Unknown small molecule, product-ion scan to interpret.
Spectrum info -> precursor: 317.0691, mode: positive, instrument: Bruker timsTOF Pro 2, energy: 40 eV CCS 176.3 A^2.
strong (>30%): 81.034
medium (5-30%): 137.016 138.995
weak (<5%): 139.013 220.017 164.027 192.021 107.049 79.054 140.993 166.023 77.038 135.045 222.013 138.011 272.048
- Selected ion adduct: [M+H]+
- MONOISOTOPIC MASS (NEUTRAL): 316.0615
- Parent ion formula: C16H14ClN2O3+
- Base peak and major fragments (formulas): 220.017 C11H7ClNO2+; 164.027 C9H7ClN+; 81.034 C5H5O+
- Which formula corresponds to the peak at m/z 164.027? C9H7ClN+
- Which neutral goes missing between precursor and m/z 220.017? C5H7NO
- Predicted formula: C16H13ClN2O3
- RDB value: 11
- Annotated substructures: amide; benzene ring; furan; aryl chloride
- Proposed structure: O=C(Cc1coc(-c2ccc(Cl)cc2)n1)NCc1ccoc1
